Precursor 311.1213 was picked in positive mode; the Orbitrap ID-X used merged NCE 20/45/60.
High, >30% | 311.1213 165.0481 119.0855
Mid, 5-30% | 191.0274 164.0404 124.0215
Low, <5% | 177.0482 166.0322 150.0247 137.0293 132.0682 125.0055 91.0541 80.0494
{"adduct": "[M+H]+", "formula": "C18H18N2OS", "smiles": "Cc1ccc(CC(=O)Nc2ccc3sc(C)nc3c2)c(C)c1"}
